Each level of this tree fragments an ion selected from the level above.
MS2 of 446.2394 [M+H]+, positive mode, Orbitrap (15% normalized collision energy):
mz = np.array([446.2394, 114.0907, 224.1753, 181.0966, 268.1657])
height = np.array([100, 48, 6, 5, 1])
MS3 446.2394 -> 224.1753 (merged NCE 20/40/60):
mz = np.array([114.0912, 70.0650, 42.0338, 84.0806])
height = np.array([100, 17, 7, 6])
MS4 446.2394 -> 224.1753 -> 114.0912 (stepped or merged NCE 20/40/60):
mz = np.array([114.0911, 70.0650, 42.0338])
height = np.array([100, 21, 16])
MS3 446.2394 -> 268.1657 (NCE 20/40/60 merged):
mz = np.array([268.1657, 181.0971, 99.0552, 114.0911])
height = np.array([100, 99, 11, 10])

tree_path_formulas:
C22H32N5O5+ -(C10H10N2O4)-> C12H22N3O+ -(C6H10N2)-> C6H12NO+
FORMULA	C22H31N5O5
SMILES	c1c(-c2noc(N3CCC(C(=O)NCCN4CCOCC4)CC3)n2)ccc(OC)c1OC
NAME	1-[3-(3,4-DIMETHOXYPHENYL)-1,2,4-OXADIAZOL-5-YL]-N-[2-(MORPHOLIN-4-YL)ETHYL]PIPERIDINE-4-CARBOXAMIDE
